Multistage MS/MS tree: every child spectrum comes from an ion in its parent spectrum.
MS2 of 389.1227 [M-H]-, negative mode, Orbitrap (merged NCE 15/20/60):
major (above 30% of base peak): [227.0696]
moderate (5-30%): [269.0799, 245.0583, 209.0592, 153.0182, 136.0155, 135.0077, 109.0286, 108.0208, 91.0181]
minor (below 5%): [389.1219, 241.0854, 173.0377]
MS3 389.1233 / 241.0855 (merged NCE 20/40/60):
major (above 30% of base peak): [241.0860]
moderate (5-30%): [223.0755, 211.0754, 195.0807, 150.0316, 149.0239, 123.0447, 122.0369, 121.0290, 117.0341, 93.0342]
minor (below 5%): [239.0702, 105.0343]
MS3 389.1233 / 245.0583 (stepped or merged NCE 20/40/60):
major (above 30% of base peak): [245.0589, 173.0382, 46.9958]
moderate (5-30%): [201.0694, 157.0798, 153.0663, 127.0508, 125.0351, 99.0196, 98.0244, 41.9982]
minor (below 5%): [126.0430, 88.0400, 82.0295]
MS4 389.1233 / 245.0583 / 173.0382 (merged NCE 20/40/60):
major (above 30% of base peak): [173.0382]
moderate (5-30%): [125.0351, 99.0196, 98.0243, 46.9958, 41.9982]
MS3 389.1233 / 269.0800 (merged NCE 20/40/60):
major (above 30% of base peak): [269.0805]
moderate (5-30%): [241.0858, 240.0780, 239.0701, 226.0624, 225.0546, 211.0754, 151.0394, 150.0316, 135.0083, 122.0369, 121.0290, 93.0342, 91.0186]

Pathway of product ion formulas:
C20H21O8-, minus C5H8O5 gives C15H13O3-
C20H21O8-, minus C4H8O4 gives C16H13O4-
formula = C20H22O8
smiles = O=C(Cc1ccccc1)c1ccc(OC2OC(CO)C(O)C(O)C2O)cc1O
